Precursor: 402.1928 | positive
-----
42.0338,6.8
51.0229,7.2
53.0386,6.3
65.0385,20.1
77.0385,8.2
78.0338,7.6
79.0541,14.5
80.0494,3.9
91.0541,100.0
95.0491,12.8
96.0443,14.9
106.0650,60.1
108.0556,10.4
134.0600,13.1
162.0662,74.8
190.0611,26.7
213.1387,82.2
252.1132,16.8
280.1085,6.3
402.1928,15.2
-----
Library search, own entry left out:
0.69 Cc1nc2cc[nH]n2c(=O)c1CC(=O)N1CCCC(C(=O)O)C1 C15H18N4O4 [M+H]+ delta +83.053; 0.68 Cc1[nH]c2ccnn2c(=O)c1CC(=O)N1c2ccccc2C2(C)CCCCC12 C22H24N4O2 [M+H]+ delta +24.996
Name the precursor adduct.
[M+H]+
Possible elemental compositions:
C12H28FN7O5S (-0.4 ppm), C20H32FNO2S2 (-0.8 ppm), C23H23N5O2 (+0.9 ppm), C17H33F2NO3S2 (-3.7 ppm), C18H23F4N5O (+4.1 ppm); 42 CHNOPSFCl formulas within 5 ppm
Which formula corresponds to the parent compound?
C23H23N5O2
Identify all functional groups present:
amide, benzene ring, pyridine, pyrazole, pyrimidine
Suggested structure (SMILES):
Cc1nc2cc[nH]n2c(=O)c1CC(=O)N(Cc1ccccc1)C(C)c1ccccn1
MS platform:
Orbitrap ID-X, MSn scans merged into one pseudo-MS2
CE:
NCE 20/30/40/60 merged
